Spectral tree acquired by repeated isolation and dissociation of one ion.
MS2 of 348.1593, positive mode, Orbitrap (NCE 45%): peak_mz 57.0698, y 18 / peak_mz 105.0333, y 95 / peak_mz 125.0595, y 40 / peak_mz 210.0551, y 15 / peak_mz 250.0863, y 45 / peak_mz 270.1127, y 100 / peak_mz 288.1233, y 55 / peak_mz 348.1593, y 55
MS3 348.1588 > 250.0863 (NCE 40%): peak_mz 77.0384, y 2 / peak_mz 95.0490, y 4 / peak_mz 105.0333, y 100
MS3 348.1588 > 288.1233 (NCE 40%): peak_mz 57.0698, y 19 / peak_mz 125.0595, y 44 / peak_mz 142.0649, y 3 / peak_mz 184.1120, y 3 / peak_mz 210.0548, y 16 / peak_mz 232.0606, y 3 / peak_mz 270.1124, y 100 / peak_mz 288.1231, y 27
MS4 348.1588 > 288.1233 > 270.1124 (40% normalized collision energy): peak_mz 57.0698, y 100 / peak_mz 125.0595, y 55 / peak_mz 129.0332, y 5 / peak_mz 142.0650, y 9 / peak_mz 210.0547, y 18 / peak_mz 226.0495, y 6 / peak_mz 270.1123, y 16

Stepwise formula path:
C22H22NO3+ -(C6H10O)-> C16H12NO2+
adduct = [M+H]+
formula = C22H21NO3
smiles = CCCCc1c(O)[nH]c(-c2ccccc2)c(C(=O)c2ccccc2)c1=O
